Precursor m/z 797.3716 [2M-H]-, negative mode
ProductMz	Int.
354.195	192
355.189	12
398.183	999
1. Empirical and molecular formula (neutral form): C20H25N5O4
2. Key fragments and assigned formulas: 354.195 C19H24N5O2-
3. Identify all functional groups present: carboxylic acid; amide; lactam; pyridine; pyrazole
4. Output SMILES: C1(c2cnn(C)c2)C(CNC(=O)c2cncc(C(=O)O)c2)CC(=O)N1C(C)(C)C
5. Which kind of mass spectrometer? Bruker timsTOF Pro 2
6. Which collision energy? 40 eV
7. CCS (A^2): 278.9
